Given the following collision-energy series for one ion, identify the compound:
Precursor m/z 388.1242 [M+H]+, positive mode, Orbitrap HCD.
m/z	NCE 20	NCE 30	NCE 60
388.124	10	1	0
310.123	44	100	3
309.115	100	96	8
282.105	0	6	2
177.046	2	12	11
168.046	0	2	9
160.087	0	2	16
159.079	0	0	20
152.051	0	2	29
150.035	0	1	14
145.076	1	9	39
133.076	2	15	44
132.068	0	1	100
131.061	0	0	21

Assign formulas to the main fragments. 310.123 C17H15FN4O+, 309.115 C17H14FN4O+, 160.087 C9H10N3+. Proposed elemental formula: C18H18FN5O2S. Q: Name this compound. Atuveciclib. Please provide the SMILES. COc1cc(F)ccc1-c1ncnc(Nc2cccc(CS(C)(=N)=O)c2)n1.
